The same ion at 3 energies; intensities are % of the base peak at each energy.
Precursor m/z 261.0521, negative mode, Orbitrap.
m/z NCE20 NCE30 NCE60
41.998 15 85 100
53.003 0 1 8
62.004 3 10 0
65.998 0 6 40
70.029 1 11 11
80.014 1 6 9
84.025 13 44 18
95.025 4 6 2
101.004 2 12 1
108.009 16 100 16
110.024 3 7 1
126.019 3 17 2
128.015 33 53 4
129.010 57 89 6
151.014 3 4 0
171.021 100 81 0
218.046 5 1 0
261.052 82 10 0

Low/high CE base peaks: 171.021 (C6H4FN2O3-) / 41.998 (CNO-).
Question: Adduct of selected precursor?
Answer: [M-H]-
Question: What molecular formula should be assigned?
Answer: C9H11FN2O6
Question: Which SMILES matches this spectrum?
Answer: O=c1[nH]c(=O)n(C2OC(CO)C(O)C2O)cc1F
Question: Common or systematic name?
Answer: 5-Fluorouridine
